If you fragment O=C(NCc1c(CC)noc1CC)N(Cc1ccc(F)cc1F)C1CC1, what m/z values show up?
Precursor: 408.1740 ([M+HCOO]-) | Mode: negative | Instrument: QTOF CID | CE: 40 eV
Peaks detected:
{"peak_list": {"134.0405": 0.083, "149.0283": 0.229, "163.0319": 0.026, "177.0847": 0.085, "205.0780": 1.000, "209.0286": 0.046, "257.0701": 0.023}}
